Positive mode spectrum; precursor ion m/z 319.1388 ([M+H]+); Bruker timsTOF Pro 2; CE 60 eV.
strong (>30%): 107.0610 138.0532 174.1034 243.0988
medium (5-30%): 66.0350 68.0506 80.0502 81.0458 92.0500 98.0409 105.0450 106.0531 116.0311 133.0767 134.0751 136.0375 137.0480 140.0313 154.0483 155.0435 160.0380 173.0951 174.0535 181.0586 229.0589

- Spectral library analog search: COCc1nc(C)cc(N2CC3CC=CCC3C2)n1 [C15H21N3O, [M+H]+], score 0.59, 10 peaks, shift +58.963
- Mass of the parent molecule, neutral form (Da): 318.1304
- From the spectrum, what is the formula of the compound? C13H17F3N4O2
- Deduce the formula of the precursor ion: C13H18F3N4O2+
- Which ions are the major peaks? 138.0532 C5H7F3N+, 136.0375 C5H5F3N+, 106.0531 C6H6N2+, 92.0500 C6H6N+, 68.0506 C4H6N+
- What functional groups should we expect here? amide; methoxy; pyrrolidine; pyrimidine; trifluoromethyl
- Which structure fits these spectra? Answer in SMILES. COCc1nc(C)cc(N2CC(C(N)=O)C(C(F)(F)F)C2)n1
